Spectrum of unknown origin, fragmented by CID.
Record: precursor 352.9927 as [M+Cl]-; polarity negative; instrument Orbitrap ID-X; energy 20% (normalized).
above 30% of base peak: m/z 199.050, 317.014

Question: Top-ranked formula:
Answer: C15H11ClN2O2S
Question: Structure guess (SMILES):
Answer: O=C(NCc1ccnc(-c2ccco2)c1)c1ccc(Cl)s1
